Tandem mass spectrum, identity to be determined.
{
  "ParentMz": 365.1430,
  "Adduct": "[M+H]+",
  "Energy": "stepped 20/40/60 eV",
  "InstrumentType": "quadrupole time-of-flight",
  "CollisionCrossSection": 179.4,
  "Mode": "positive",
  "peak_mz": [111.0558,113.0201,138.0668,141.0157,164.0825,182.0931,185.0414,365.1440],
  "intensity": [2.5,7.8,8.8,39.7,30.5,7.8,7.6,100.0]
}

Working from [M+H]+: M = 365.1430 - 1.0073 = 364.1357 Da.
Within 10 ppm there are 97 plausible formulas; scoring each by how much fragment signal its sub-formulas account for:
C14H19F3N4O4 -0.3 ppm, 100%
C12H16N10O4 +0.3 ppm, 100%
C12H24N6O3S2 +1.6 ppm, 100%
C17H18F2N4O3 +2.8 ppm, 100%
C11H20N6O8 +4.0 ppm, 100%
Candidates C17H18F2N4O3 and C12H16N10O4 explain the spectrum equally; C17H18F2N4O3 is correct (+2.8 ppm, RDBE 10).
Explained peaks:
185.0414 C9H7F2O2+, loss of C8H12N4O
141.0157 C7H3F2O+, loss of C10H16N4O2
113.0201 C6H3F2+, loss of C11H16N4O3
Each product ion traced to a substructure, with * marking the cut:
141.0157 *C(=O)c1cccc(F)c1F
113.0201 *c1cccc(F)c1F
The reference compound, Cn1ccnc(NCC2CN(C(=O)c3cccc(F)c3F)CCO2)c1=O, has the formula C17H18F2N4O3.
Stereochemistry: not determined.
